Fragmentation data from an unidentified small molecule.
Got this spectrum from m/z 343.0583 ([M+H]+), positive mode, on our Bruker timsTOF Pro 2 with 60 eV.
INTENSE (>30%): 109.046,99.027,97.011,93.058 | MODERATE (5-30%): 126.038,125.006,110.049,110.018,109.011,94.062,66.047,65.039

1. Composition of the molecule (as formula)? C14H15FN2O3S2
2. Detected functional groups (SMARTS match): amide, sulfonamide, benzene ring, thiophene, aryl fluoride
3. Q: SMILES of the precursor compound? NS(=O)(=O)c1ccc(CCNC(=O)Cc2cccc(F)c2)s1
